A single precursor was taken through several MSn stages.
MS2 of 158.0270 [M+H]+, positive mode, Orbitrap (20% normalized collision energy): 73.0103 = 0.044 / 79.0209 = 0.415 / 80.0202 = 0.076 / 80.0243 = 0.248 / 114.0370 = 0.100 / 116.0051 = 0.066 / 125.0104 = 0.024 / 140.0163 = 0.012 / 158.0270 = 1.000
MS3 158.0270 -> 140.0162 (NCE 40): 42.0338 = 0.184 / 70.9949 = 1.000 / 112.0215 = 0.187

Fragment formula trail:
C6H8NO2S+ -(H2O)-> C6H6NOS+
Which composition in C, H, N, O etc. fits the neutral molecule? C6H7NO2S. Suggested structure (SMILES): Cc1nc(C)c(C(=O)O)s1. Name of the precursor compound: 2,4-Dimethylthiazole-5-carboxylic acid.
